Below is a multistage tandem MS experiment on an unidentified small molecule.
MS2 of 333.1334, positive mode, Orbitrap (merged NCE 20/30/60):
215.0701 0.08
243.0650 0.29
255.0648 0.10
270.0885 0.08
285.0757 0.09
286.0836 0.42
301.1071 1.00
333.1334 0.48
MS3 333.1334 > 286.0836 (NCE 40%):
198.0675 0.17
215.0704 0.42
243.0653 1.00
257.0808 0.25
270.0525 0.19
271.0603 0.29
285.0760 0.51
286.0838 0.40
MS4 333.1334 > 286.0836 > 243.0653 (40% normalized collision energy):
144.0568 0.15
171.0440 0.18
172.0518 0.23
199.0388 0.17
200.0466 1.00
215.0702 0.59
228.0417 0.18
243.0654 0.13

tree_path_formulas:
C18H21O6+ -(C2H7O)-> C16H14O5+ -(C2H3O)-> C14H11O4+
Question: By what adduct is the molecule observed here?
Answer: [M+H]+
Question: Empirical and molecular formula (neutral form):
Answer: C18H20O6
Question: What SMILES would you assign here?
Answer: COC(=O)c1ccc(OC)c(-c2c(OC)cc(OC)cc2OC)c1
